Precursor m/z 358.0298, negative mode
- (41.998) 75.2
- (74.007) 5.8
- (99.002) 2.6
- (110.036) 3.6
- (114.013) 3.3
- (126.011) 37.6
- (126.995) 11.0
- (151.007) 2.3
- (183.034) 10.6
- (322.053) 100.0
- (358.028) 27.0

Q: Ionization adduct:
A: [M+Cl]-
Q: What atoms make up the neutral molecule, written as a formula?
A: C13H14ClN5OS
Q: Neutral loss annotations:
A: ClH (hydrogen chloride) to 322.053
Q: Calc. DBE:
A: 9
Q: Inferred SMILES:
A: Cc1nnc(N2CC(NC(=O)Nc3cccc(Cl)c3)C2)s1
Q: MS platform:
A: Orbitrap ID-X, MSn scans merged into one pseudo-MS2
Q: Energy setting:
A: NCE 15/20/40/60 merged
